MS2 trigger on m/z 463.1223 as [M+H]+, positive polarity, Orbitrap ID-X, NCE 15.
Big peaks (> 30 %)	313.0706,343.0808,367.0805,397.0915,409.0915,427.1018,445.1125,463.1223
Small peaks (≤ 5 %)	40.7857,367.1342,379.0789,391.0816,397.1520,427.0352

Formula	C22H22O11
Np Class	Shikimates and Phenylpropanoids / Flavonoids
Name	Swertiajaponin
Smiles	COc1cc2oc(-c3ccc(O)c(O)c3)cc(=O)c2c(O)c1C1OC(CO)C(O)C(O)C1O
Reported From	Swertia japonica, Swertia leducii, Knautia montana and others
